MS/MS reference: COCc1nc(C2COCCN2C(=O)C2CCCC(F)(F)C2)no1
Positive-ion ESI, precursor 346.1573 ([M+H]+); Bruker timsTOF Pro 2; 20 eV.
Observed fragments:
86.0605	100	C4H8NO+
99.0610	10	C6H8F+
119.0670	12	C6H9F2+
147.0620	12	C7H9F2O+
200.1033	50	C8H14N3O3+
212.1084	30	C11H15FNO2+
232.1144	20	C11H16F2NO2+
326.1514	41	C15H21FN3O4+
Collision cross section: 176.2
